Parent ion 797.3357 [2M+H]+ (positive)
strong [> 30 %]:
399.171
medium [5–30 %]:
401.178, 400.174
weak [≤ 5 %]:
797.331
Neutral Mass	398.1630
Formula	C25H22N2O3
Rdbe	16
Smiles	CC(c1ccccc1)N(C)C(=O)c1ccc(CN2C(=O)c3ccccc3C2=O)cc1
Instrument	Bruker timsTOF Pro 2
Collision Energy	20 eV
Ccs	274.3
